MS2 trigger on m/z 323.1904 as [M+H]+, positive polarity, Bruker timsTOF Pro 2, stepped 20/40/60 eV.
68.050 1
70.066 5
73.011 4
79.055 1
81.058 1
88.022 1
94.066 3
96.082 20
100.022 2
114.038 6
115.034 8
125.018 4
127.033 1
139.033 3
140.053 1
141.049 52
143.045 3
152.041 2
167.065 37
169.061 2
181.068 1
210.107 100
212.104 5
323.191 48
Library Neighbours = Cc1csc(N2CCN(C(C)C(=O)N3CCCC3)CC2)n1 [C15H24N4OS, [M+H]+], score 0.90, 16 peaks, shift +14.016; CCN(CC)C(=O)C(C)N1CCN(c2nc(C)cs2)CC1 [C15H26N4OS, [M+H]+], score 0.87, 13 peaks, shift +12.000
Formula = C16H26N4OS
Smiles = Cc1csc(N2CCN(C(C)C(=O)N3CCCCC3)CC2)n1
